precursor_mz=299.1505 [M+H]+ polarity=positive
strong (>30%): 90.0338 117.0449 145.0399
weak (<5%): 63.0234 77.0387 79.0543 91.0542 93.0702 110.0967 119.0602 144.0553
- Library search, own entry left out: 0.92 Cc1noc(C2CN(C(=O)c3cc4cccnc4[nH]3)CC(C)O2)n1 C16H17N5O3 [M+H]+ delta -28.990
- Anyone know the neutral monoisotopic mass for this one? 298.1430
- Candidate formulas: C16H18N4O2 (+0.8 ppm), C13H22ClF3N2 (+2.9 ppm), C11H18F4N4O (+5.2 ppm); 29 CHNOPSFCl formulas within 10 ppm
- Top-ranked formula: C16H18N4O2
- Precursor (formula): C16H19N4O2+
- Label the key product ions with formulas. 145.0399 C8H5N2O+, 117.0449 C7H5N2+, 90.0338 C6H4N+, 77.0387 C6H5+
- Structure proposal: O=C1CCC(NC(=O)c2cc3cccnc3[nH]2)C(C2CC2)N1
- Instrument: Bruker timsTOF Pro 2
- Collision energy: 60 eV
- Collision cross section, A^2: 179.9
